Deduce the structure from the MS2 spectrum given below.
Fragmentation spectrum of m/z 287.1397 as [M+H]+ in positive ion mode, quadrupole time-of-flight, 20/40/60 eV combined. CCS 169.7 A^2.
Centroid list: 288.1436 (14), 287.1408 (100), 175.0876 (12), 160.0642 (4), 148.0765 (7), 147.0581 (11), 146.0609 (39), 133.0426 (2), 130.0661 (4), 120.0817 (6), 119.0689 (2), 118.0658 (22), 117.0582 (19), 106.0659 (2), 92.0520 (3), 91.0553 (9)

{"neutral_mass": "286.1317", "precursor_ion": "C16H19N2O3+", "fragments": "146.0609 C9H8NO+, 118.0658 C8H8N+, 117.0582 C8H7N+", "formula": "C16H18N2O3", "rdbe": "9", "groups": "carboxylic acid; amide; pyridine; piperidine", "name": "rac-(1R,6S,7S)-3-(2-cyclopropylpyridine-3-carbonyl)-3-azabicyclo[4.1.0]heptane-7-carboxylic acid", "smiles": "O=C(O)C1C2CCN(C(=O)c3cccnc3C3CC3)CC21"}
